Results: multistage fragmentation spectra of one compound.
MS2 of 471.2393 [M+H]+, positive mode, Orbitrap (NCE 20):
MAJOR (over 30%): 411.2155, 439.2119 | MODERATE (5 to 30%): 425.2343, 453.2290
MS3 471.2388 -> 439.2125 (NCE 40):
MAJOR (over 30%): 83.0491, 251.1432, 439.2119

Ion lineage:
C27H35O7+ -(CH4O)-> C26H31O6+
{"formula": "C27H34O7", "np_class": "Terpenoids > Triterpenoids > Limonoids", "name": "Methyl angolensate", "smiles": "C=C1C2CCC3(C)C(c4ccoc4)OC(=O)CC13OC1CC(=O)C(C)(C)C(CC(=O)OC)C12C", "main_family": "Meliaceae"}
